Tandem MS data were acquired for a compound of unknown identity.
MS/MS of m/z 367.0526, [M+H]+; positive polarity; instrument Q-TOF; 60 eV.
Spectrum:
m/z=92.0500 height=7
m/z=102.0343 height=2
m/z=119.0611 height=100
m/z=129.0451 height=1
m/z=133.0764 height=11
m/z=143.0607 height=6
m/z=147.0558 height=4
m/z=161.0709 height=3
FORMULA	C16H15ClN2O4S
GROUPS	lactam, methoxy, aniline nitrogen, sulfonamide, benzene ring, aryl chloride
NAME	4-(3-chloro-4-methoxybenzenesulfonyl)-3-methyl-1,2,3,4-tetrahydroquinoxalin-2-one
SMILES	COc1ccc(S(=O)(=O)N2c3ccccc3NC(=O)C2C)cc1Cl
